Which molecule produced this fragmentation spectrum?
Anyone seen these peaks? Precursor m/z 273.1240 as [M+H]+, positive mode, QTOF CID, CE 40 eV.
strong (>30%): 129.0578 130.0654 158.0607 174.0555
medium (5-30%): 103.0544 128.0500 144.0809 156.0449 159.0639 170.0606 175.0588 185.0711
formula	C15H16N2O3
smiles	CCCN(CC(=O)O)C(=O)c1cccc2ccncc12
